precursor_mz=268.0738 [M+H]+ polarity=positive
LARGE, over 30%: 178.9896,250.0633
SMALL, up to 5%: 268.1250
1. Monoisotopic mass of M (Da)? 267.0662
2. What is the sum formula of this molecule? C13H14ClNO3
3. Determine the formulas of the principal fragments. 250.0633 C13H13ClNO2+; 178.9896 C9H4ClO2+
4. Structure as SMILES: CC(C)(O)CNC(=O)c1ccc(Cl)c2occc12
5. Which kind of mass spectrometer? Orbitrap ID-X
6. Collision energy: 20% (normalized)
